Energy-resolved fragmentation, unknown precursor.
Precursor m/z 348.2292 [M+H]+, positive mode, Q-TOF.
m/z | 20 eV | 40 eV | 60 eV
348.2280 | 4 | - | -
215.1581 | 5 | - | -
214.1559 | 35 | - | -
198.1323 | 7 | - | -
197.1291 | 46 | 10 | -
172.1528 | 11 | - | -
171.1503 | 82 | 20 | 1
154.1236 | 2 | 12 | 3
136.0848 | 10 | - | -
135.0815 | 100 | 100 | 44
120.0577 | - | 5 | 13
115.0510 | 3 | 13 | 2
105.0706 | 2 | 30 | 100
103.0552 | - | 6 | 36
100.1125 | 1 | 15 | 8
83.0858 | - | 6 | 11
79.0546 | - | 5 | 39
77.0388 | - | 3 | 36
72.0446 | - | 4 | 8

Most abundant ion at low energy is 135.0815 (C9H11O+); at high energy it is 105.0706 (C8H9+).
1. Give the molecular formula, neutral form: C19H29N3O3
2. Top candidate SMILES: COc1ccccc1C(C)NC(=O)NCCC(=O)NC1CCCCC1
